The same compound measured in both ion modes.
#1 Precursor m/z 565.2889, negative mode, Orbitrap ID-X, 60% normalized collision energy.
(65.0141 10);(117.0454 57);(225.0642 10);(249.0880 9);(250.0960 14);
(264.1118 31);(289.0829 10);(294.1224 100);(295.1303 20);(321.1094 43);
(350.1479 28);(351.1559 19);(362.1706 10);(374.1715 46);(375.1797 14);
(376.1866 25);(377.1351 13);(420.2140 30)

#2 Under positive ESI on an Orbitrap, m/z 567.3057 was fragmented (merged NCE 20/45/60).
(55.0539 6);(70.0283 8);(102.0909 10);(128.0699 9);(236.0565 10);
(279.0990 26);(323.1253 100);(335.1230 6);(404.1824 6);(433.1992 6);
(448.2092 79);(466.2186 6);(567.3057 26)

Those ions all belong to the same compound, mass 566.2962 from 565.2889 as [M-H]-, 566.2984 from 567.3057 as [M+H]+.
Which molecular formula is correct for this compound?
C28H38N8O5
Write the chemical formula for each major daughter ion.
from the [M+H]+ precursor, 448.2092 C23H26N7O3+; 323.1253 C16H15N6O2+; 128.0699 C6H10NO2+; 102.0909 C5H12NO+; 70.0283 C3H4NO+
Putative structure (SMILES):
CC1CN(C(=O)Nc2ccc(-c3nc(N4CCOCC4)c4cnn(CCCCCCC(=O)NO)c4n3)cc2)CCO1
Identify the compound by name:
HDACs/mTOR Inhibitor 1
